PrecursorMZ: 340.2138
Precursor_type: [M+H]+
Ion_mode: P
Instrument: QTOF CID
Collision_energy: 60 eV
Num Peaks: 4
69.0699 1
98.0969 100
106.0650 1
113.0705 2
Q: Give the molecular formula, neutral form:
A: C19H25N5O
Q: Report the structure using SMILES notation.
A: NC(=O)c1ccc(CN(Cc2cncnc2)C2CCCNCC2)cc1
